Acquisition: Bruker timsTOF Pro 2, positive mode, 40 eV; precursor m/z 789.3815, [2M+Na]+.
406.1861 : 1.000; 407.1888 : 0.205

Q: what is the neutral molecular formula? C20H25N5O3
What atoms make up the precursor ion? C40H50N10NaO6+
Fragment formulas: 406.1861 C20H25N5NaO3+
Ring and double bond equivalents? 11
